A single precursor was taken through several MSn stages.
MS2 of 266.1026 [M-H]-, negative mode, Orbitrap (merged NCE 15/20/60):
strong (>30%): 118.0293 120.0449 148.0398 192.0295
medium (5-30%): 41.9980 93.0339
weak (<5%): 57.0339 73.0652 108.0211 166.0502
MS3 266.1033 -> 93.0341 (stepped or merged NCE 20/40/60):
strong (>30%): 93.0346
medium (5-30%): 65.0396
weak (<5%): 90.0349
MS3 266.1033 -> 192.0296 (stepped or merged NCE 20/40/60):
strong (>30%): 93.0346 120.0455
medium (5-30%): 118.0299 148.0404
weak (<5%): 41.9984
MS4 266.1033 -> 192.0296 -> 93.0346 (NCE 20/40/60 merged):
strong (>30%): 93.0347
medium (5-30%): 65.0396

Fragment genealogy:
C13H16NO5- -(C7H11NO4)-> C6H5O-
C13H16NO5- -(C4H10O)-> C9H6NO4- -(C3HNO3)-> C6H5O-
Question: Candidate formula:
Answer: C13H17NO5
Question: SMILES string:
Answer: O=C(NC(C(=O)O)c1ccc(O)cc1)OC(C)(C)C
